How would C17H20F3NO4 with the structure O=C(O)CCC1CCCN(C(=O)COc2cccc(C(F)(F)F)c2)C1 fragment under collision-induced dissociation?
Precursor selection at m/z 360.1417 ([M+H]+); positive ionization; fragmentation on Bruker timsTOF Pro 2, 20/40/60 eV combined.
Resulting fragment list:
{314.138, 1.000} [C16H19F3NO2+]
{360.142, 0.550} [C17H21F3NO4+]
{145.027, 0.318} [C7H4F3+]
{175.038, 0.291} [C8H6F3O+]
{140.108, 0.131} [C8H14NO+]
{127.036, 0.115}
{342.132, 0.111} [C17H19F3NO3+]
{126.092, 0.098} [C7H12NO+]
{96.082, 0.078} [C6H10N+]
{270.111, 0.070} [C14H15F3NO+]
{147.043, 0.061} [C7H6F3+]
{298.106, 0.058}
{109.090, 0.051} [C7H11N+]
{84.082, 0.045} [C5H10N+]
{152.108, 0.039}
